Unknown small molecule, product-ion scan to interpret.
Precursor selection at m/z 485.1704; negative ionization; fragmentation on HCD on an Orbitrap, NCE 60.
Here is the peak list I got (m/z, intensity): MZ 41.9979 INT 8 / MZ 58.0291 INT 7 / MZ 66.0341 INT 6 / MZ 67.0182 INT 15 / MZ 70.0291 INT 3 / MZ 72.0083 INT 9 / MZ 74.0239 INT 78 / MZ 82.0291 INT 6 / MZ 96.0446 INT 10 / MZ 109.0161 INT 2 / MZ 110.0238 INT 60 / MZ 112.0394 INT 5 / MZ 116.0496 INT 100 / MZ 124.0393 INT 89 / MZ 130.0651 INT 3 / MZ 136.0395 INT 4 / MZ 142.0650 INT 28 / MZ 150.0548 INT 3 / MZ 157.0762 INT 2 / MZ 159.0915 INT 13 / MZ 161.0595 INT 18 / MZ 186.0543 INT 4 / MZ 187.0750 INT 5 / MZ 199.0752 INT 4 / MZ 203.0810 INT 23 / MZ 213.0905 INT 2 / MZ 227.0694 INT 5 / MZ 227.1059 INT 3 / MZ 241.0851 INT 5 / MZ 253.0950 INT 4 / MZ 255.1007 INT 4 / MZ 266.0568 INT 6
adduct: [M-H]-
neutral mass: 486.1791
precursor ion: C28H25N2O6-
fragments: 124.0393 C6H6NO2-; 116.0496 C8H6N-; 74.0239 C2H4NO2-
formula: C28H26N2O6
groups: carboxylic acid; amide; benzene ring; indole; furan
smiles: Cc1oc2cc3oc(=O)c(CCC(=O)NC(Cc4c[nH]c5ccccc45)C(=O)O)c(C)c3cc2c1C
name: EiM07-28450
